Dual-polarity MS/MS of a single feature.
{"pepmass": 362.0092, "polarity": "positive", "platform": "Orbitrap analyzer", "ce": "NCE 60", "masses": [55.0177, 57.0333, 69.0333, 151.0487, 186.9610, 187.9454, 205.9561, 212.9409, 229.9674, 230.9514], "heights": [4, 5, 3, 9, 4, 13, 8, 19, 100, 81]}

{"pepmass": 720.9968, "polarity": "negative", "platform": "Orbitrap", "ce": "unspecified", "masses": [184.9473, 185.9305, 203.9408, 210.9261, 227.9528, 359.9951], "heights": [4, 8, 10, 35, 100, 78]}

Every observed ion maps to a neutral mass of 361.0019 from 362.0092 as [M+H]+, 361.0020 from 720.9968 as [2M-H]-.
1. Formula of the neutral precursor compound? C10H12BrN5O5
2. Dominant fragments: from the [M+H]+ precursor, 229.9674 C5H5BrN5O+; 212.9409 C5H2BrN4O+; 151.0487 C5H5N5O+; 57.0333 C3H5O+; 55.0177 C3H3O+
3. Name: 8-Bromoguanosine
4. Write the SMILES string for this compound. Nc1nc(=O)c2nc(Br)n(C3OC(CO)C(O)C3O)c2[nH]1
